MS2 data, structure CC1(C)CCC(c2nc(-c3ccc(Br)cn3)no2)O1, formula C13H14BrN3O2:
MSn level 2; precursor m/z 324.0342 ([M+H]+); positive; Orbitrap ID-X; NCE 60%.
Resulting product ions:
data = [
    (41.038, 3),
    (43.054, 4),
    (53.038, 3),
    (79.054, 20),
    (81.070, 100),
    (99.080, 4),
    (155.944, 3),
    (173.955, 8)
]
